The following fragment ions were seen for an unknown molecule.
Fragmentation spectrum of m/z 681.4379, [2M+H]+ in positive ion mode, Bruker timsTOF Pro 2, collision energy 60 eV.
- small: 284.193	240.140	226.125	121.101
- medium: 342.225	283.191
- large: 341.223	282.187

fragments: 341.223 C21H29N2O2+, 282.187 C19H24NO+, 240.140 C16H18NO+
formula: C21H28N2O2
rdbe: 9
groups: amide; benzene ring
smiles: CCc1ccccc1NC(=O)C12CC3CC(CC(NC(C)=O)(C3)C1)C2
